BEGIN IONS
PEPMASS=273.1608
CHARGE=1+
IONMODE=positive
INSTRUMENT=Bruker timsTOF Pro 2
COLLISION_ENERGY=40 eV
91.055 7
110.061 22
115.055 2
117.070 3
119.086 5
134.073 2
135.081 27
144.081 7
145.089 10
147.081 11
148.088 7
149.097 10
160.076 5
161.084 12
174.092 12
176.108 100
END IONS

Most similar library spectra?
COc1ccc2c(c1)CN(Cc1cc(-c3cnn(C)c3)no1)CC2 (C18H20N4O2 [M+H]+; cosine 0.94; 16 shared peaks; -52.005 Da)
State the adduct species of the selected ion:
[M+H]+
Formula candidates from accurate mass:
C13H21FN2O3 (-0.4 ppm), C11H23F3N2S (+0.4 ppm), C8H22ClFN6O (+2.8 ppm), C7H22FN6O2P (+3.4 ppm), C16H20N2O2 (+3.8 ppm); 15 CHNOPSFCl formulas within 10 ppm
What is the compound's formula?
C16H20N2O2
Assigned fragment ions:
176.108 C11H14NO+, 135.081 C9H11O+, 110.061 C6H8NO+
Hallmark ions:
91.055 = benzyl/tropylium
Compute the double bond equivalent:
8
Annotated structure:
COc1ccc2c(c1)CN(Cc1nc(C)c(C)o1)CC2
